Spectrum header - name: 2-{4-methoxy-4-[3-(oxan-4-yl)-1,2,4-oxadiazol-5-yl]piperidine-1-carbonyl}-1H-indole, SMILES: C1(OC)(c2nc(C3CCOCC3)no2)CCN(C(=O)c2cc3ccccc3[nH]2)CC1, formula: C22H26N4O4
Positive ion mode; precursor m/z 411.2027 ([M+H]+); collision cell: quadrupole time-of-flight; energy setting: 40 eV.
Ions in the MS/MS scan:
| m/z | rel. int. |
|---|---|
| 83.0490 | 37 |
| 89.0387 | 33 |
| 110.0599 | 69 |
| 116.0497 | 64 |
| 130.0655 | 31 |
| 144.0446 | 999 |
| 158.0609 | 39 |
| 225.1030 | 26 |
| 236.1395 | 178 |
| 268.1660 | 62 |
CCS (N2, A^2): 188.6
